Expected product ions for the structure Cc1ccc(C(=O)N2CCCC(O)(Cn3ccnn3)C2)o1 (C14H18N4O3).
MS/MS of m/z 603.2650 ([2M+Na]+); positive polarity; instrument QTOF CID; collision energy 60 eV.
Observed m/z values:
>30%: 313.1273 [C14H18N4NaO3+]
5-30%: 189.0646, 208.0990
<5%: 202.0852 [C12H12NO2+], 207.0307, 235.0979
